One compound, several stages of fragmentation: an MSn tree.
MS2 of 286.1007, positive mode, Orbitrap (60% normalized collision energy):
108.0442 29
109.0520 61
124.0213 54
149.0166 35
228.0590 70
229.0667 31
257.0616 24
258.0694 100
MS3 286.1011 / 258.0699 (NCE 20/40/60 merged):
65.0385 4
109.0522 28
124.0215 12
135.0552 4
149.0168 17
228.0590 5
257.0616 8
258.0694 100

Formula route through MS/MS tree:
C15H16N3OS+, minus C2H4 gives C13H12N3OS+
Ionization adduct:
[M+H]+
MolecularFormula:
C15H15N3OS
Structure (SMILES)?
CCOc1ccc(Nc2ncnc3sc(C)cc23)cc1
